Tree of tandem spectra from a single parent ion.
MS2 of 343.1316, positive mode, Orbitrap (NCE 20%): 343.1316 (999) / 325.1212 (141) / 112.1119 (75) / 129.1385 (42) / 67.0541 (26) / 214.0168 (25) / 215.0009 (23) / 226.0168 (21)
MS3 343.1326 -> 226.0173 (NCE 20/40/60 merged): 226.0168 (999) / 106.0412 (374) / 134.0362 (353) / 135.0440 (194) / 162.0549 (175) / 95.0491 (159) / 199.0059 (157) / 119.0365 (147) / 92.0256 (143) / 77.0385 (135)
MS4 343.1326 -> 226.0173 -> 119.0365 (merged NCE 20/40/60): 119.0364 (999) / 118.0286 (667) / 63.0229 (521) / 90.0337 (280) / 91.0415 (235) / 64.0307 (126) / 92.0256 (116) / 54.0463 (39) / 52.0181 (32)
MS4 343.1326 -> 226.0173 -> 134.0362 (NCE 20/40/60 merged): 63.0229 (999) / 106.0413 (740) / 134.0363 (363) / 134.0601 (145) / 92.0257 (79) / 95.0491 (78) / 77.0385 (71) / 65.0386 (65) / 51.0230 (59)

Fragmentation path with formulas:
C15H23N2O5S+ -(C6H15NO)-> C9H8NO4S+ -(CH2NO2S)-> C8H6O2+
adduct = [M+H]+
formula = C15H22N2O5S
smiles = COc1ccc(C(=O)O)c(S(=O)(=O)NCC2CC(N(C)C)C2)c1
